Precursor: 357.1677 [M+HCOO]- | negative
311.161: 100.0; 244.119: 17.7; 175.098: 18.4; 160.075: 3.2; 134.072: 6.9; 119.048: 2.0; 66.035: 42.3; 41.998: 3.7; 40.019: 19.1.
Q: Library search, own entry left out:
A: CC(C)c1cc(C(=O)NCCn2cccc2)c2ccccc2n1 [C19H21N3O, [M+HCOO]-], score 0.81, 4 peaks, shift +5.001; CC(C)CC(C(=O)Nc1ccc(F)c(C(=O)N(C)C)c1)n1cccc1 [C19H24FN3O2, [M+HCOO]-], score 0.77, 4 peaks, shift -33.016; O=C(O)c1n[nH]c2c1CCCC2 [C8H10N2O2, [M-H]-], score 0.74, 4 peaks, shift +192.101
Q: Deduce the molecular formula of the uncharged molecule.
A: C16H20N6O
Q: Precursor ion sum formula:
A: C17H21N6O3-
Q: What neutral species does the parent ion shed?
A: CH2O2 (formic acid from the adduct) to 311.161
Q: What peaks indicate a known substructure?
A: 41.998 = cyanate
Q: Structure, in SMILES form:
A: Cc1nn(C)c(C)c1-c1cc(C(=O)NCCn2cccc2)[nH]n1
Q: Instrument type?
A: Orbitrap ID-X, MSn scans merged into one pseudo-MS2
Q: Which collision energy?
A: NCE 15/20/40/60 merged
